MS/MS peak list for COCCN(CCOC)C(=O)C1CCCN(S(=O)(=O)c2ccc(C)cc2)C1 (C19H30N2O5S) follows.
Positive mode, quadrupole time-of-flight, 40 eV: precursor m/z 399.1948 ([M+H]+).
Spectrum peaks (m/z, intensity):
70.0657 | 6 = C4H8N+
91.0546 | 50 = C7H7+
102.0918 | 42 = C5H12NO+
134.1182 | 47 = C6H16NO2+
155.0168 | 100 = C7H7O2S+
170.1185 | 11 = C9H16NO2+
184.0433 | 43 = C8H10NO2S+
238.0900 | 47 = C12H16NO2S+
367.1686 | 21 = C18H27N2O4S+
